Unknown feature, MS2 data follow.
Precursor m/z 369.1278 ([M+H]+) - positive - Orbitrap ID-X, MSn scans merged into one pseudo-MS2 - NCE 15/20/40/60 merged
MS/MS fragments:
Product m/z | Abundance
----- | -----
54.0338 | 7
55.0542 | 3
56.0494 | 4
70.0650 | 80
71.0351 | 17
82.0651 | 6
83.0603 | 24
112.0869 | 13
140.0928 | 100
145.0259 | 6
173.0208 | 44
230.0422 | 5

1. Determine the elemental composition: C15H15F3N6O2
2. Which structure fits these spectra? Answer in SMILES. O=C(NCC(=O)N1CCCC1c1nn[nH]n1)c1ccc(C(F)(F)F)cc1
